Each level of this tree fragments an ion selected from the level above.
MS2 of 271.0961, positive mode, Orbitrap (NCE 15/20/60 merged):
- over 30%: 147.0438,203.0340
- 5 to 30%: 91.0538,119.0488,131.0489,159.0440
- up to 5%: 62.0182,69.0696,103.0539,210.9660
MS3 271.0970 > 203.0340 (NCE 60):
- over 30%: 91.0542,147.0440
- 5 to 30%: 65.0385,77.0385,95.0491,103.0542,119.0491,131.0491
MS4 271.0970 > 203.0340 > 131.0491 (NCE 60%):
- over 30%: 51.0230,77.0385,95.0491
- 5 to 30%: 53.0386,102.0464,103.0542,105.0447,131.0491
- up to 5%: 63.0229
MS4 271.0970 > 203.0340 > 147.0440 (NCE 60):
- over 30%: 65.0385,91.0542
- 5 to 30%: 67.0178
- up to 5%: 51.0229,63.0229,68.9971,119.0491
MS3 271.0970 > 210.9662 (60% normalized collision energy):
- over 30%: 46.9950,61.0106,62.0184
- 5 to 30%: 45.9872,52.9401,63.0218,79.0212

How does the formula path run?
C16H15O4+ -(C5H8)-> C11H7O4+ -(C2O2)-> C9H7O2+
adduct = [M+H]+
formula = C16H14O4
smiles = c1(=O)ccc2c(OCC=C(C)C)c3ccoc3cc2o1
name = Isoimperatorin
main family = Apiaceae
